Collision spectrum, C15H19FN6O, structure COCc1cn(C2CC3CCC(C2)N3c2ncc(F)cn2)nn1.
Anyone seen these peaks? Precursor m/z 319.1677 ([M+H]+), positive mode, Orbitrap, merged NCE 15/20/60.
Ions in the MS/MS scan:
65.0385 2 C5H5+
67.0542 27 C5H7+
91.0542 6 C7H7+
93.0699 11 C7H9+
114.0463 17 C4H5FN3+
126.0463 9 C5H5FN3+
150.0463 4 C7H5FN3+
152.0620 4 C7H7FN3+
164.0620 6 C8H7FN3+
178.0778 8 C9H9FN3+
206.1090 100 C11H13FN3+
259.1358 9
319.1680 13 C15H20FN6O+
